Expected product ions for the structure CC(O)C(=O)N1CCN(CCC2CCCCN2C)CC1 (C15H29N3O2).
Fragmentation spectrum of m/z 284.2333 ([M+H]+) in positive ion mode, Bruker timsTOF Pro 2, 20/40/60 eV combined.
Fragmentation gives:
70.0649 9 C4H8N+
98.0967 56 C6H12N+
99.0946 11
126.1282 65 C8H16N+
171.1129 16 C8H15N2O2+
284.2337 100 C15H30N3O2+
